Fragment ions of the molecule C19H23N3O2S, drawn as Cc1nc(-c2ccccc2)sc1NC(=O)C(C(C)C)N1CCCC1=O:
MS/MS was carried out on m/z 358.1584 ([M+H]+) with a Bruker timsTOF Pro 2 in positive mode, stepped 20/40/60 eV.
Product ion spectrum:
strong (>30%): 140.1075 [C8H14NO+] 358.1593 [C19H24N3O2S+]
medium (5-30%): 86.0607 [C4H8NO+] 98.0607 [C5H8NO+] 168.1023 [C9H14NO2+] 191.0643 [C10H11N2S+] 217.0436 [C11H9N2OS+]
weak (<5%): 72.0814 [C4H10N+] 121.0113 245.1114 [C14H17N2S+]
Collision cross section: 189.3
